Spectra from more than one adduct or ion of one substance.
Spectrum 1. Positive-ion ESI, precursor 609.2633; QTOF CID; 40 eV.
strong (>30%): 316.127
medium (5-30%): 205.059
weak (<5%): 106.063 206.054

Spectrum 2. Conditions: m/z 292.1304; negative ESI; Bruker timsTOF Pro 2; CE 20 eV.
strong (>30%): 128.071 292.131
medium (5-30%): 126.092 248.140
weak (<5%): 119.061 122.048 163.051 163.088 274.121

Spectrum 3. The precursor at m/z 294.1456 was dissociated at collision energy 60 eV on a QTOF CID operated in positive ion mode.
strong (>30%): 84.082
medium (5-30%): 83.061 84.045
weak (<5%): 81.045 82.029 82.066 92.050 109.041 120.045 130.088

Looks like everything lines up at 293.1370 from 609.2633 as [2M+Na]+, 293.1377 from 292.1304 as [M-H]-, 293.1383 from 294.1456 as [M+H]+ neutral.
Formula: C14H19N3O4
Fragments: from the [M+H]+ precursor, 92.050 C6H6N+; 84.082 C5H10N+; 84.045 C4H6NO+; 83.061 C4H7N2+; 82.066 C5H8N+
Smiles: O=C(O)C1CCCCN1C(=O)CCc1nc(C2CC2)no1
